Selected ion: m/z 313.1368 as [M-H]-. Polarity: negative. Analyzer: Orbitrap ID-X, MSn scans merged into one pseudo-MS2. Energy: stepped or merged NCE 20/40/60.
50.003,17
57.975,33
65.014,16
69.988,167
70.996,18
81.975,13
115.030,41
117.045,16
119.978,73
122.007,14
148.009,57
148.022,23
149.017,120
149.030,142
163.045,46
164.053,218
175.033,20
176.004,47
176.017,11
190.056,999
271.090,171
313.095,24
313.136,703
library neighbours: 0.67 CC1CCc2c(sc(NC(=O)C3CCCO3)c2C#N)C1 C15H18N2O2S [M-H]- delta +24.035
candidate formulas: C13H22F4N2S (+0.3 ppm), C11H19FN8S (+1.1 ppm), C10H26N4O3S2 (-1.8 ppm), C10H18N8O4 (-3.3 ppm), C18H22N2OS (-3.8 ppm); 21 CHNOPSFCl formulas within 5 ppm
formula: C18H22N2OS
precursor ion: C18H21N2OS-
fragments: 271.090 C15H15N2OS-, 190.056 C10H10N2S-, 164.053 C9H10NS-, 149.030 C8H7NS-, 149.017 C7H5N2S-
groups: amide, nitrile, thiophene
smiles: CC1CCc2c(sc(NC(=O)C3CC4CCC3C4)c2C#N)C1
